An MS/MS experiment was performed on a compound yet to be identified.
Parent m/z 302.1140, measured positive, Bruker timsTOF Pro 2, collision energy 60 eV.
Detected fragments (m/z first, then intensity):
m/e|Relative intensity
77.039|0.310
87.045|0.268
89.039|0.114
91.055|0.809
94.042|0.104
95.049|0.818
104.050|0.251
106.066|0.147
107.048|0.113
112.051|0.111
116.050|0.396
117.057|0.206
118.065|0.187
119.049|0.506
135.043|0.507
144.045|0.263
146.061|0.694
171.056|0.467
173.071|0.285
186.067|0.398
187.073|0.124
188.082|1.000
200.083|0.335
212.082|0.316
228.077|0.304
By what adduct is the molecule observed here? [M+H]+
Exercise: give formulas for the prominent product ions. 188.082 C10H10N3O+; 171.056 C10H7N2O+; 95.049 C6H7O+
Deduce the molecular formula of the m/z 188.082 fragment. C10H10N3O+
What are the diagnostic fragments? 77.039 = phenyl
Molecular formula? C15H15N3O4
Any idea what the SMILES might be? O=C(Nc1ncc(Oc2ccccc2)cn1)C1COCCO1
